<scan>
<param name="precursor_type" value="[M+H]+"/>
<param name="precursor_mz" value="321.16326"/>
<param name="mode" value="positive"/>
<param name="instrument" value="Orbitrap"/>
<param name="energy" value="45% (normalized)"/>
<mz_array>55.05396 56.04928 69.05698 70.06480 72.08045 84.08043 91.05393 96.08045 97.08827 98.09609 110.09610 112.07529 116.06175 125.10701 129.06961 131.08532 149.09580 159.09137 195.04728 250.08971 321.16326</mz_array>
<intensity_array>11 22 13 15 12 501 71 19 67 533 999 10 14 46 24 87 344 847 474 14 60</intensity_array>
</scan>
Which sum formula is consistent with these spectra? C17H24N2O2S. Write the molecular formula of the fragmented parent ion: C17H25N2O2S+. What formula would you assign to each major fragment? 195.04728 C10H11O2S+, 131.08532 C10H11+, 125.10701 C7H13N2+, 110.09610 C7H12N+, 98.09609 C6H12N+, 97.08827 C6H11N+, 91.05393 C7H7+, 84.08043 C5H10N+. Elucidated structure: O=S(=O)(c1ccc2c(c1)CCCC2)N1CC(N2CCCC2)C1.
